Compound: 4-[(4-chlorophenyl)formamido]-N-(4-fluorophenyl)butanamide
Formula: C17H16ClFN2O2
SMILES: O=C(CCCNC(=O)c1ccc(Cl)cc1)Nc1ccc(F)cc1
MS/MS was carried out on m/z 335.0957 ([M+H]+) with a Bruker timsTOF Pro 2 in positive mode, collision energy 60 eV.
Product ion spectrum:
111.0001 100
138.9952 41
75.0234 14
110.0403 14
74.0156 4
138.0356 3
83.0297 2
